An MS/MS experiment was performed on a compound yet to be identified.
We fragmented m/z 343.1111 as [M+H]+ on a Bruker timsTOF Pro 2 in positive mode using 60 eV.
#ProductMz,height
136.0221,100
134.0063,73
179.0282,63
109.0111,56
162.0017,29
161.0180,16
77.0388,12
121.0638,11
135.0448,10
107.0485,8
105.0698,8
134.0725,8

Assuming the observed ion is [M+H]+, M is 343.1111 - 1.0073 = 342.1038 Da.
Accurate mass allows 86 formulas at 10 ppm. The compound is C18H18N2O3S (0.0 ppm, 11 rings plus double bonds).
Key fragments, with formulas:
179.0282 C8H7N2OS+, loss of C10H12O2
162.0017 C8H4NOS+, loss of C10H15NO2
161.0180 C8H5N2S+, loss of C10H14O3
136.0221 C7H6NS+, loss of C11H13NO3
134.0063 C7H4NS+, loss of C11H15NO3
Fragment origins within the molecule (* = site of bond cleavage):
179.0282 *NC(=O)c1ccc2ncsc2c1
162.0017 *C(=O)c1ccc2ncsc2c1
136.0221 *c1ccc2ncsc2c1
134.0063 *c1ccc2ncsc2c1
Annotation: COc1ccc(C(C)NC(=O)c2ccc3ncsc3c2)cc1OC, C18H18N2O3S
